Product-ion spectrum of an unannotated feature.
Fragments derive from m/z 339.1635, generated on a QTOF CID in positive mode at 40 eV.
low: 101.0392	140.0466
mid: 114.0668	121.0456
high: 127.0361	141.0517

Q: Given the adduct [M+H]+, what is the neutral mass? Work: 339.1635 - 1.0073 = 338.1562 Da.
Elemental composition C16H20F2N4O2 (+2.3 ppm, RDBE 8), picked from 45 formulas within 10 ppm.
So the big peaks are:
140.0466 C5H6N3O2+, loss of C11H15F2N
127.0361 C7H5F2+, loss of C9H16N4O2
114.0668 C4H8N3O+, loss of C12H13F2NO
We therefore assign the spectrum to CC(C)(C)C(NC(=O)NCc1noc(C)n1)c1ccc(F)cc1F, a compound of formula C16H20F2N4O2.
